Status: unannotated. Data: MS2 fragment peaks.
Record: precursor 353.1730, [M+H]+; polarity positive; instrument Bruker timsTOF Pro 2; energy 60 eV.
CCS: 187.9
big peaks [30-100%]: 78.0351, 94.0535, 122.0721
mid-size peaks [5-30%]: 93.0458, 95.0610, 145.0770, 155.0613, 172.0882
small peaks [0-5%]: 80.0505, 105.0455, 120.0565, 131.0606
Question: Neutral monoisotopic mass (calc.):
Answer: 352.1648
Question: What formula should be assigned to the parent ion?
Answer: C18H21N6O2+
Question: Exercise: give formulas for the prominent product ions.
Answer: 122.0721 C6H8N3+; 95.0610 C5H7N2+; 94.0535 C5H6N2+; 93.0458 C5H5N2+; 78.0351 C5H4N+
Question: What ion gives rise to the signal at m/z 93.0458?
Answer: C5H5N2+
Question: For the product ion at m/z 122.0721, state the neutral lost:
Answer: C12H13N3O2
Question: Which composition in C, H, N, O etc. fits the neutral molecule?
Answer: C18H20N6O2
Question: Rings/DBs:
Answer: 12
Question: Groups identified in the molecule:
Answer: methoxy; tertiary amine; pyridine; piperidine; pyrimidine
Question: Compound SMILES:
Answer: COC1(c2nc(-c3ccccn3)no2)CCN(Cc2ncccn2)CC1
